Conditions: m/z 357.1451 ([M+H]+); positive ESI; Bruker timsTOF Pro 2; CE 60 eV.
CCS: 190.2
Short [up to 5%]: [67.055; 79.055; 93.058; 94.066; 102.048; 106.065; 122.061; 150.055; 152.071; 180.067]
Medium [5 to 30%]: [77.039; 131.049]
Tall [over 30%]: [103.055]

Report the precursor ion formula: C19H21N2O5+. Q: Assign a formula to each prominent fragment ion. 131.049 C9H7O+, 103.055 C8H7+, 77.039 C6H5+. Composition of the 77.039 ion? C6H5+. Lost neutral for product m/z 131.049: C10H14N2O4. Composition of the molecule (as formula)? C19H20N2O5. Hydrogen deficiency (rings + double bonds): 11. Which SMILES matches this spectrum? c12ccc(C3(NC(=O)c4coc(C5CCOCC5)n4)CC3)cc1OCO2.
